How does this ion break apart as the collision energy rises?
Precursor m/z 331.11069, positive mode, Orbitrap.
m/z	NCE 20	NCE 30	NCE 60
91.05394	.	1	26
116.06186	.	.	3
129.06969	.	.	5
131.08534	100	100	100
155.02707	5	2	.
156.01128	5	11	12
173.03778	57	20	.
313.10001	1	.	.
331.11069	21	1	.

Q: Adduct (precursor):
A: [M+H]+
Q: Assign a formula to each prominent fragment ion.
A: 173.03778 C6H9N2O2S+; 156.01128 C6H6NO2S+; 131.08534 C10H11+; 91.05394 C7H7+
Q: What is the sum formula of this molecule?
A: C17H18N2O3S
Q: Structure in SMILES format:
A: Cc1nc(CNC(=O)C2CCCc3ccccc32)sc1C(=O)O
